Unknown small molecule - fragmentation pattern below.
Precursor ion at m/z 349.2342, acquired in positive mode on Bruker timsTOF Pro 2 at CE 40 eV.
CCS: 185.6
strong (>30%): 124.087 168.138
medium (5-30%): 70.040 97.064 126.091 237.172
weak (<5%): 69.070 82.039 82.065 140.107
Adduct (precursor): [M+H]+. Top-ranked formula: C17H28N6O2. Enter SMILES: CC(CCn1cncn1)NC(c1nc(C(C)C)no1)C1CCOCC1.
